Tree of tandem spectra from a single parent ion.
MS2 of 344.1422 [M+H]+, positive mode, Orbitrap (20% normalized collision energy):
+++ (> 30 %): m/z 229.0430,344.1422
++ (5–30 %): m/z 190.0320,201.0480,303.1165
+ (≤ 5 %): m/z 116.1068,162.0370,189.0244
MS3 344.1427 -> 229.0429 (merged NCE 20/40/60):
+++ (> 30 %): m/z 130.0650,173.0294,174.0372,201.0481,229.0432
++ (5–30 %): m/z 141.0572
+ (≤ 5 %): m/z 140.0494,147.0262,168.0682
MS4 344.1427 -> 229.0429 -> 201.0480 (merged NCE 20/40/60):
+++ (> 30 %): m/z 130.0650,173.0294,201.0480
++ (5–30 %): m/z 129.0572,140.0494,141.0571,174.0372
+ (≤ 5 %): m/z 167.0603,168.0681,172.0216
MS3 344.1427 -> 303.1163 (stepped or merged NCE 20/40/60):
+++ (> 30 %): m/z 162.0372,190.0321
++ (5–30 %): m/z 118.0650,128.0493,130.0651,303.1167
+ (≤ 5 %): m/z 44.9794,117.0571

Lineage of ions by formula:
C18H22N3O2S+ -(C6H13NO)-> C12H9N2OS+ -(CO)-> C11H9N2S+
C18H22N3O2S+ -(C2H3N)-> C16H19N2O2S+
Molecular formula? C18H21N3O2S. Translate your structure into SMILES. CC1CN(C(=O)Cn2cc(SCC#N)c3ccccc32)CC(C)O1.
